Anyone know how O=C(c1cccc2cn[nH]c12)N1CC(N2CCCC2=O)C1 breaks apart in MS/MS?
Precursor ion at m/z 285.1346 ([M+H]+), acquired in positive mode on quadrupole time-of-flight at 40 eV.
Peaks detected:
```
(90.0344; 99),
(96.0811; 102),
(98.0612; 48),
(112.0765; 24),
(117.0455; 228),
(124.0765; 191),
(142.0875; 167),
(145.0407; 999)
```
